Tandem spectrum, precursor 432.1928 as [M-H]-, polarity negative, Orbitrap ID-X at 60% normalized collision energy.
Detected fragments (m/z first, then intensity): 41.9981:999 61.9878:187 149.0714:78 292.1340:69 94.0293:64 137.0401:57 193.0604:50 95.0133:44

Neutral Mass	433.2002
Formula	C25H27N3O4
Fragments	292.1340 C19H18NO2-, 149.0714 C8H9N2O-, 137.0401 C11H5-, 94.0293 C5H4NO-, 41.9981 CNO-
Diagnostic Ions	41.9981 = cyanate
Groups	amide, imide, urea, benzene ring
Smiles	CC1Cc2cc(-c3ccc(CNC(=O)C4CCC5(CC4)NC(=O)NC5=O)cc3)ccc2O1
